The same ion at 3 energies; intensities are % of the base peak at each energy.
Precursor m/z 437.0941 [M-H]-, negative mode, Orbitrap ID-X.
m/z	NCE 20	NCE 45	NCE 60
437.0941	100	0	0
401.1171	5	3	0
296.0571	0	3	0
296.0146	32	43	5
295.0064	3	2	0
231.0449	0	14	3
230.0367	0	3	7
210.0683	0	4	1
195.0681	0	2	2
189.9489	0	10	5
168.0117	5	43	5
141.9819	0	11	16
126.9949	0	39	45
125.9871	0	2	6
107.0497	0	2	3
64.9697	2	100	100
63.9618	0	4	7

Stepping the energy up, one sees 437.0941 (C20H22ClN2O5S-) lose its lead to 64.9697 (HO2S-).
1. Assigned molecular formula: C20H23ClN2O5S
2. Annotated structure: O=C(COc1ccc(S(=O)(=O)NCc2ccccc2)cc1Cl)NCC1CCCO1
